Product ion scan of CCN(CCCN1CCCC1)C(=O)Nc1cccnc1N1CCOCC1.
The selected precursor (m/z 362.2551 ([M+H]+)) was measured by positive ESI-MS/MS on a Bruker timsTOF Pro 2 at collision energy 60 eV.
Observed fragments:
206.093 : 21 = C10H12N3O2+ | 162.067 : 100 = C8H8N3O+ | 136.051 : 24 = C6H6N3O+ | 135.055 : 10 = C7H7N2O+ | 134.072 : 36 = C7H8N3+ |
120.056 : 91 = C6H6N3+ | 119.024 : 14 = C6H3N2O+ | 112.112 : 12 = C7H14N+ | 93.045 : 9 = C5H5N2+ | 84.081 : 14 = C5H10N+
